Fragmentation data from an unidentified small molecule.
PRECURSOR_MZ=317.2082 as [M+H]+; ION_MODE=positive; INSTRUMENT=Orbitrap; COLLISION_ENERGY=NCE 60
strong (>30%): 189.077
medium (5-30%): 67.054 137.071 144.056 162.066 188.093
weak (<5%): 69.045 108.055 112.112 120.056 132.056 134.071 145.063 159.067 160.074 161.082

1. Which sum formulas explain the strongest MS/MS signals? 189.077 C9H9N4O+, 188.093 C9H10N5+, 144.056 C8H6N3+, 137.071 C7H9N2O+, 67.054 C5H7+
2. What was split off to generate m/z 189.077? C7H16N2
3. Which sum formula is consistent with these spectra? C16H24N6O
4. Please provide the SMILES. C1CC(NC(=O)c2c(C)nn(C)c2-n2cccn2)C(N(C)C)C1
